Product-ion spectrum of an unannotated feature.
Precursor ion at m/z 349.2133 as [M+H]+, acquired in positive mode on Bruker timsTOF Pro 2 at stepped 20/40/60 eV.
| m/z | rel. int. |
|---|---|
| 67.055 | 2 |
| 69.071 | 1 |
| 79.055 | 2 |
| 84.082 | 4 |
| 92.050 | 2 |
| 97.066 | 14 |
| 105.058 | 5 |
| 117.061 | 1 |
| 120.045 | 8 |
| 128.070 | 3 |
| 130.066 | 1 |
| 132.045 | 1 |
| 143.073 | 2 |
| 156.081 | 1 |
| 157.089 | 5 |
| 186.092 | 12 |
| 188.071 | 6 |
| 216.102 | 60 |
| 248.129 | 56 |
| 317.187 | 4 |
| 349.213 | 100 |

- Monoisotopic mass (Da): 348.2049
- Precursor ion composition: C19H29N2O4+
- Which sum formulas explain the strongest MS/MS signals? 248.129 C14H18NO3+, 216.102 C13H14NO2+, 186.092 C12H12NO+, 120.045 C7H6NO+, 97.066 C6H9O+
- Note: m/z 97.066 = C6H9O+
- From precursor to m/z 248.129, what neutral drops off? C5H11NO
- What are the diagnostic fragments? 84.082 = tetrahydropyridinium (piperidine type)
- Which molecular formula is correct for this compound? C19H28N2O4
- Unsaturation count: 7
- Predicted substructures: amide, alcohol, methoxy, aniline nitrogen, benzene ring, piperidine
- SMILES: COC1(CNc2ccc(C(=O)N3CCC(O)CC3)cc2)CCOCC1
